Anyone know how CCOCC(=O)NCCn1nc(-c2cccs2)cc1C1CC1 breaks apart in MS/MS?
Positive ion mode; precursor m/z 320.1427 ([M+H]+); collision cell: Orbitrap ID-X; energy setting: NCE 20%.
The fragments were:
130.086, 1000 C6H12NO2+ / 320.143, 791 C16H22N3O2S+ / 247.054, 67 C12H11N2O2S+ / 191.063, 57 C10H11N2S+ / 142.122, 52
